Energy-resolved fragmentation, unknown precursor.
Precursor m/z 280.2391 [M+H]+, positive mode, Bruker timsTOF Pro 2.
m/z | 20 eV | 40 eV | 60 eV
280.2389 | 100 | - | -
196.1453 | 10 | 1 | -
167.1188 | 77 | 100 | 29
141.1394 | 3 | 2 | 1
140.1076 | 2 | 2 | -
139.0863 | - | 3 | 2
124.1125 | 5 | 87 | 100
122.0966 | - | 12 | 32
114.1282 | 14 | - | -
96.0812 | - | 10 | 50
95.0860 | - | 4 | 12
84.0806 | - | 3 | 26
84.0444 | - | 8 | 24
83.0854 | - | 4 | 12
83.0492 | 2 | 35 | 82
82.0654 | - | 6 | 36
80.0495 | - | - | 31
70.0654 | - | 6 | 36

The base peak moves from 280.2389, C16H30N3O+, at the lowest energy to 124.1125, C8H14N+, at the highest.
{"fragments": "167.1188 C9H15N2O+; 124.1125 C8H14N+; 122.0966 C8H12N+; 114.1282 C7H16N+; 96.0812 C6H10N+; 95.0860 C7H11+; 84.0806 C5H10N+; 84.0444 C4H6NO+", "formula": "C16H29N3O", "smiles": "N1(C(=O)NC2CCN(C3CC3)CC2)CC(C)(C)C1(C)C"}
